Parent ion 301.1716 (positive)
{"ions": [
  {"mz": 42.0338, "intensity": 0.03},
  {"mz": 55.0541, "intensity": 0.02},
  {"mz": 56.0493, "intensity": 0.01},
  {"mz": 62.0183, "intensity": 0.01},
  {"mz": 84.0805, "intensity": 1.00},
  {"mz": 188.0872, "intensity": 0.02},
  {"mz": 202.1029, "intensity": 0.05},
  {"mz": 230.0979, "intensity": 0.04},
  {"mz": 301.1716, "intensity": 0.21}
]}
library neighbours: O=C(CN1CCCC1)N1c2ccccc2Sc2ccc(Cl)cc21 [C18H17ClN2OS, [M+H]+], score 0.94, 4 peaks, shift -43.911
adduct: [M+H]+
formula: C18H21FN2O
smiles: Cc1cc(C(=O)CN2CCCC2)c(C)n1-c1ccc(F)cc1
instrument: Orbitrap ID-X, MSn scans merged into one pseudo-MS2
collision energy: stepped or merged NCE 20/30/40/60
